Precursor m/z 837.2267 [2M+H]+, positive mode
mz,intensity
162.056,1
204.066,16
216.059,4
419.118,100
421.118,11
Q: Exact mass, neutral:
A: 418.1100
Q: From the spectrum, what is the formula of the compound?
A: C22H18N4O3S
Q: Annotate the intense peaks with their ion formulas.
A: 216.059 C11H10N3S+
Q: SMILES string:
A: C1Oc2ccccc2N(CCC(=O)Nc2ccc(-c3cn4ccsc4n3)cc2)C1=O
Q: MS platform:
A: Bruker timsTOF Pro 2
Q: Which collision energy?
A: 40 eV
Q: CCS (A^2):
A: 280.5
